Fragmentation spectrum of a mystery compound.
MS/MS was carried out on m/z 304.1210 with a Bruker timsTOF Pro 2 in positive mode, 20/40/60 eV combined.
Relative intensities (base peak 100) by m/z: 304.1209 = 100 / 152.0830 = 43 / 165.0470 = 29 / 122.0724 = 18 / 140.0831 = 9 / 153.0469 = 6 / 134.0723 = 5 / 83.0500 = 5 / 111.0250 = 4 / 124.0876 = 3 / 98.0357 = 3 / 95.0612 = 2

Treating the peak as [M+H]+ leaves a neutral of 304.1210 - 1.0073 = 303.1137 Da.
Of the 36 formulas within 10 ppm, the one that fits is C14H14FN5O2 (+1.9 ppm, RDBE 10).
Fragments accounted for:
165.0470 C8H6FN2O+, loss of C6H9N3O
153.0469 C7H6FN2O+, loss of C7H9N3O
83.0500 C5H7O+, loss of C9H8FN5O
Fragment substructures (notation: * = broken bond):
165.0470 *CNc1nc2cc(F)ccc2o1
153.0469 *Nc1nc2cc(F)ccc2o1
83.0500 *CC1CCOC1*
Result: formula C14H14FN5O2, SMILES Fc1ccc2oc(NCC3CCOC3c3ncn[nH]3)nc2c1
